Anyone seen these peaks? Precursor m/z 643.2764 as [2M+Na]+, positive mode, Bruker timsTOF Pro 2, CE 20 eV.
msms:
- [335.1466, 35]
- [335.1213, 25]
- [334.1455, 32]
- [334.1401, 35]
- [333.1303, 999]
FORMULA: C17H18N4O2
